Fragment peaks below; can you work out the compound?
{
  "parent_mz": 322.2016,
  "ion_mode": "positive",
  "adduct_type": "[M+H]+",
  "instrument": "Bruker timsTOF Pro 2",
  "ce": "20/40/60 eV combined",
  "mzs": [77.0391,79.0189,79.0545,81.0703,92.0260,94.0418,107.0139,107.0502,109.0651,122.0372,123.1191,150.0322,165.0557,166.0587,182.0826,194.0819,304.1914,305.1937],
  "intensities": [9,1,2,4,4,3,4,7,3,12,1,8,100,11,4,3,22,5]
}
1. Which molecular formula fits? C18H27NO4
2. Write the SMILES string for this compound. COc1ccc(OC)c(C(=O)NCC(C)(O)C2CCCCC2)c1
3. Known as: N-(2-cyclohexyl-2-hydroxypropyl)-2,5-dimethoxybenzamide
